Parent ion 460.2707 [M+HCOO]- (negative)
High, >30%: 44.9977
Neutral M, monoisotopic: 415.2723
Which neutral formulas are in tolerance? C25H37NO4 (+0.6 ppm), C19H38N5O3P (+3.1 ppm), C16H36F3N7S (+4.8 ppm); 20 CHNOPSFCl formulas within 5 ppm
Assigned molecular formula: C25H37NO4
What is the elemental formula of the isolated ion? C26H38NO6-
What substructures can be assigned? amide, alcohol, benzene ring
Which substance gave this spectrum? Bimatoprost
Structure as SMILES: CCNC(=O)CCCC=CCC1C(O)CC(O)C1C=CC(O)CCc1ccccc1
MS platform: Orbitrap ID-X
Energy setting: 60% (normalized)
